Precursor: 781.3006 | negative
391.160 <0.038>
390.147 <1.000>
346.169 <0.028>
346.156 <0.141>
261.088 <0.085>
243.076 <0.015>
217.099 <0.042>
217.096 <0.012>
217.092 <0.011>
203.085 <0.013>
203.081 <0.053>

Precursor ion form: [2M-H]-. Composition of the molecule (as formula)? C22H21N3O4. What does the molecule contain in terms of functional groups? carboxylic acid; amide; lactam; benzene ring; indole. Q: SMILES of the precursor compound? O=C(NC(Cc1c[nH]c2ccccc12)C(=O)O)c1ccc(N2CCCC2=O)cc1. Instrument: Bruker timsTOF Pro 2. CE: 20/40/60 eV combined. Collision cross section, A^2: 263.5.
